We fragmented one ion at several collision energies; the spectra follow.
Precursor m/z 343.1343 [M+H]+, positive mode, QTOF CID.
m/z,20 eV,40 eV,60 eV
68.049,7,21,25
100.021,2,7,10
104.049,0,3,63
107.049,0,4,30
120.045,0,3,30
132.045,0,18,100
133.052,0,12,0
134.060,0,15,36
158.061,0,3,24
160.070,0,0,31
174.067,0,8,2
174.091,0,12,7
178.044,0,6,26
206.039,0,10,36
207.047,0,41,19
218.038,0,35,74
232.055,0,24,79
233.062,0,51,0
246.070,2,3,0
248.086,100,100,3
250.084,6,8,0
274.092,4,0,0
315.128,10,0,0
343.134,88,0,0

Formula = C16H18N6OS
Smiles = COc1ccccc1-c1nnc(SCc2cn(C)nn2)n1CC=C
Name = 3-(2-methoxyphenyl)-5-{[(1-methyl-1H-1,2,3-triazol-4-yl)methyl]sulfanyl}-4-(prop-2-en-1-yl)-4H-1,2,4-triazole
